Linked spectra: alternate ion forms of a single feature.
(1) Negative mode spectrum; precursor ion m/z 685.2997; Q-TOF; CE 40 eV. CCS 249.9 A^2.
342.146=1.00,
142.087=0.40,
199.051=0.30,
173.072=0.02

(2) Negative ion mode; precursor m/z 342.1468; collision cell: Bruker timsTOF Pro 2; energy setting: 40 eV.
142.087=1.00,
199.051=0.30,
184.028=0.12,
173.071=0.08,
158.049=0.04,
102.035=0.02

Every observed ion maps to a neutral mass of 343.1535 from 685.2997 as [2M-H]-, 343.1541 from 342.1468 as [M-H]-.
Formula: C18H21N3O4
Fragments: from the [M-H]- precursor, 199.051 C11H7N2O2-, 184.028 C10H4N2O2-, 173.071 C10H9N2O-, 158.049 C9H6N2O-, 142.087 C7H12NO2-
Smiles: C1C(C)CC(C(=O)O)CN1C(=O)Cc1nn(C)c(=O)c2ccccc12
